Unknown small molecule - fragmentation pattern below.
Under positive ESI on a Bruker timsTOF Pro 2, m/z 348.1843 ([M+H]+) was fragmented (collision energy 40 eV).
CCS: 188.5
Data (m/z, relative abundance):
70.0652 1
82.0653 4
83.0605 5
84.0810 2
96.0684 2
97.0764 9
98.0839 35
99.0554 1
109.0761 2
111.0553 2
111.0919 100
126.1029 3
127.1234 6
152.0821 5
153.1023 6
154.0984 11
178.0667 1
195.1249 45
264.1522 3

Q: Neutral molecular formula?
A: C17H22FN5O2
Q: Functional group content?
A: amide; tertiary amine; benzene ring; piperazine; aryl fluoride
Q: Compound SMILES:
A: C(CC(=O)Nc1ccccc1F)N1CCN(Cc2nc(C)no2)CC1
